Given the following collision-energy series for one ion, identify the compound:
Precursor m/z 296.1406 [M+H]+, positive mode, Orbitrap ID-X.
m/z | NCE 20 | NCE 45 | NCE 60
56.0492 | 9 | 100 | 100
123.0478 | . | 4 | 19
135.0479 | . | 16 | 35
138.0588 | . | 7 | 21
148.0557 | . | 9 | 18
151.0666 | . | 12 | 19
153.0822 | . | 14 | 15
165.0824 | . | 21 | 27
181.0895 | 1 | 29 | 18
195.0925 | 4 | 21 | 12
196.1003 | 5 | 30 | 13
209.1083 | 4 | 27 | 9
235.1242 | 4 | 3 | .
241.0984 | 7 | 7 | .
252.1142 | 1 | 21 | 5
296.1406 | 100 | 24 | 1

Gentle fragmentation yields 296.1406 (C14H19FN3O3+) as the main ion, while stronger fragmentation makes 56.0492 (C3H6N+) the main ion.
- Provide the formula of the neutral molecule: C14H18FN3O3
- Write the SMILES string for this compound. NCC1CN(c2ccc(N3CCOCC3)c(F)c2)C(=O)O1
